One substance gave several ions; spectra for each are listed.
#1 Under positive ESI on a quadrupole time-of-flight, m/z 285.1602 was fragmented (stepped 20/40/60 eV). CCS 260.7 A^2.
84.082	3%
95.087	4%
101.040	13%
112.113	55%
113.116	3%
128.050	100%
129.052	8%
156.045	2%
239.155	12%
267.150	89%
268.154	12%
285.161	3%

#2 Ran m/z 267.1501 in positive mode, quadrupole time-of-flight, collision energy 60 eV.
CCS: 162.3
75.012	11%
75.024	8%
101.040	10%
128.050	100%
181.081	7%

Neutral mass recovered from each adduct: 284.1529 from 285.1602 as [M+H]+; 284.1534 from 267.1501 as [M+H-H2O]+.
Question: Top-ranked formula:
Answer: C17H20N2O2
Question: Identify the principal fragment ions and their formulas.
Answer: from the [M+H]+ precursor, 267.150 C17H19N2O+; 239.155 C16H19N2+; 128.050 C9H6N+; 112.113 C7H14N+; 95.087 C7H11+
Question: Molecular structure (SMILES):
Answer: CC(O)C1CCCCN1C(=O)c1nccc2ccccc12
